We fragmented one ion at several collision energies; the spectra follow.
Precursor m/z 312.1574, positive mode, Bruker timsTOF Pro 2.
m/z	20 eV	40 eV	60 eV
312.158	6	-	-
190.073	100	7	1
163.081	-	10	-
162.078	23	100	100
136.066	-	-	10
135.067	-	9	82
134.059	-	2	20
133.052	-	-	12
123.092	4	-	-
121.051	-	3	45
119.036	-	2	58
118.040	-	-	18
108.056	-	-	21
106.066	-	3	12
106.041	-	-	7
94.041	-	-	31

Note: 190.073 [C8H8N5O+] is the top peak at low CE, replaced by 162.078 [C7H8N5+] once the energy is high.
1. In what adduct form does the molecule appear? [M+H]+
2. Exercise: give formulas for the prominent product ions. 190.073 C8H8N5O+, 162.078 C7H8N5+, 134.059 C8H8NO+, 133.052 C6H5N4+, 121.051 C5H5N4+, 119.036 C5H3N4+, 106.066 C7H8N+
3. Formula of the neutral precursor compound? C15H17N7O
4. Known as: 2-[methyl(7H-purin-6-yl)amino]-N-[1-(pyridin-2-yl)ethyl]acetamide
5. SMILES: CC(NC(=O)CN(C)c1ncnc2nc[nH]c12)c1ccccn1
